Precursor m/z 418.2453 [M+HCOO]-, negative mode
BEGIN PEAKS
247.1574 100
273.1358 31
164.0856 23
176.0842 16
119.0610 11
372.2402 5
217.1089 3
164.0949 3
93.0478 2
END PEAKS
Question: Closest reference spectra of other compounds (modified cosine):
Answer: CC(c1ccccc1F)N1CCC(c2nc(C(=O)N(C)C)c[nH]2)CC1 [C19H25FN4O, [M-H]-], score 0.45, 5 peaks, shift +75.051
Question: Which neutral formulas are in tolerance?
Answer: C17H35ClF3N3 (-0.2 ppm), C19H35NO6 (+1.8 ppm), C20H31N5O2 (-1.8 ppm), C17H34F3NO4 (+8.3 ppm), C23H35NOS (+8.5 ppm); 20 CHNOPSFCl formulas within 10 ppm
Question: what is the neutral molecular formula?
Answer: C20H31N5O2
Question: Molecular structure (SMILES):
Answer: O=C(NC1CCCCC1)NC1CCN(C(=O)C2CCc3[nH]ncc3C2)CC1
Question: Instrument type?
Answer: Bruker timsTOF Pro 2
Question: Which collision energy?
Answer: 40 eV
Question: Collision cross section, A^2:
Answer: 216.0
